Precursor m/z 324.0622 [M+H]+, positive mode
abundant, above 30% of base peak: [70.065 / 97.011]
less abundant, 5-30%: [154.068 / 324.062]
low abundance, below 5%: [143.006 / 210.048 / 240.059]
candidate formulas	C16H15ClFNOS (+0.7 ppm), C7H19FN3O4PS2 (+3.3 ppm), C13H13ClF3NO3 (+4.1 ppm), C6H16ClF2N7S2 (-4.9 ppm); 39 CHNOPSFCl formulas within 5 ppm
formula	C16H15ClFNOS
precursor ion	C16H16ClFNOS+
groups	amide, benzene ring, thiophene, aryl fluoride, aryl chloride
smiles	O=C(Cc1c(F)cccc1Cl)N(Cc1ccsc1)C1CC1
instrument	Orbitrap ID-X
collision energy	NCE 20
